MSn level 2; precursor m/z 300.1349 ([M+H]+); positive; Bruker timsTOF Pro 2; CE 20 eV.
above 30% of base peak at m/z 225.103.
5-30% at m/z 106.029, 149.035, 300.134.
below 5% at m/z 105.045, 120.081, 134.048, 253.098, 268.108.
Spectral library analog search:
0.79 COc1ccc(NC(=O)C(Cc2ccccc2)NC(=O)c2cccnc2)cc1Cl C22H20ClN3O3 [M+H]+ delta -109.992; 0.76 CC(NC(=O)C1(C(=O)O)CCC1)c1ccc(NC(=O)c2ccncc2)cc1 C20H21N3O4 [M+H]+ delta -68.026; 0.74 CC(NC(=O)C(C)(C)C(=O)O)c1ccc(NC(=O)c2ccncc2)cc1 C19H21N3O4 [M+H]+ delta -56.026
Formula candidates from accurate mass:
C16H17N3O3 (+2.1 ppm), C12H21F3NO2P (+4.8 ppm), C11H18ClN7O (+5.0 ppm), C11H17F4N3O2 (+6.5 ppm), C11H26ClN3S2 (+6.5 ppm); 31 CHNOPSFCl formulas within 10 ppm
Elemental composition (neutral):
C16H17N3O3
Which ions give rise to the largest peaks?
268.108 C15H14N3O2+, 225.103 C14H13N2O+, 134.048 C7H6N2O+, 106.029 C6H4NO+, 105.045 C6H5N2+
Which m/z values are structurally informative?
120.081 = phenylalanine immonium
Structural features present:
amide; benzene ring; pyridine
Compound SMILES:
CONC(=O)C(Cc1ccccc1)NC(=O)c1cccnc1
